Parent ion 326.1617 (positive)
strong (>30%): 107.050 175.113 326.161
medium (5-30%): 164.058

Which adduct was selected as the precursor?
[M+H]+
Formula:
C17H19N5O2
Precursor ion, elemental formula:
C17H20N5O2+
Single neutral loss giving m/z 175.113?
C5H5N5O
Assigned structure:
O=c1nc(NCc2ccc(OC3CCCC3)cc2)[nH]c2[nH]ncc12
Which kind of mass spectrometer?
Bruker timsTOF Pro 2
Energy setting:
20 eV
CCS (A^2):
183.3
